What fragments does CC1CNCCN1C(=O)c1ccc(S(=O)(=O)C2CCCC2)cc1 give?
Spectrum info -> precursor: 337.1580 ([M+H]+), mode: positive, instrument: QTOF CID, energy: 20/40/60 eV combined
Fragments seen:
337.159:100 121.029:73 237.059:58 168.996:36 280.101:13 104.026:10 93.034:10 212.038:7 320.132:7 147.068:6 294.116:4 252.069:3
